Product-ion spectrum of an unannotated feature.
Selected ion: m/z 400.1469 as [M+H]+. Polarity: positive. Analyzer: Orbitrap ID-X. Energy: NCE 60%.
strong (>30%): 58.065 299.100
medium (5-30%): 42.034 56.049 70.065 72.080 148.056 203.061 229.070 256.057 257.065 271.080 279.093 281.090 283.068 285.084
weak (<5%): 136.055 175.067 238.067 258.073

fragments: 299.100 C17H13F2N2O+; 285.084 C16H11F2N2O+; 279.093 C17H12FN2O+; 70.065 C4H8N+; 58.065 C3H8N+
formula: C21H19F2N3O3
rdbe: 13
class: Quinolines and derivatives / Phenylquinolines
smiles: CN1CCN(c2cc3c(cc2F)c(=O)c(C(=O)O)cn3-c2ccc(F)cc2)CC1
name: Difloxacin
